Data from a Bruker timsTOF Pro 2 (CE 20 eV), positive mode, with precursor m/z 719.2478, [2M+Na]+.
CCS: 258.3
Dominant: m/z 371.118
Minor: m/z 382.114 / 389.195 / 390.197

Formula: C18H18F2N2O3
